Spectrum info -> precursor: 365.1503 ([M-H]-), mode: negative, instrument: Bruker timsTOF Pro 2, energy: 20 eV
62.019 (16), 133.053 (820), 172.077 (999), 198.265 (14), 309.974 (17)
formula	C21H22N2O4
precursor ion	C21H21N2O4-
fragments	172.077 C11H10NO-, 133.053 C8H7NO-
smiles	COc1ccc2c(c1)CCN2C(=O)C1CCCN1C(=O)c1ccccc1O
